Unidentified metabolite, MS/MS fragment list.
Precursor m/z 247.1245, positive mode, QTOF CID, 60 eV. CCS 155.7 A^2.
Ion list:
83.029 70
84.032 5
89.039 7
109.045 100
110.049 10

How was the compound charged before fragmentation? [M+H]+. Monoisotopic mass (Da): 246.1168. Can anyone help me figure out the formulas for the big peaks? 109.045 C7H6F+. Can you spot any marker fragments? 109.045 = fluorobenzyl. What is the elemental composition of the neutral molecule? C14H15FN2O. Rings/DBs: 8. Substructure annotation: amide, nitrile, benzene ring, aryl fluoride. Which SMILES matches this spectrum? N#CC1(C(=O)NCc2ccccc2F)CCCC1. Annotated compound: 1-cyano-N-[(2-fluorophenyl)methyl]cyclopentane-1-carboxamide.
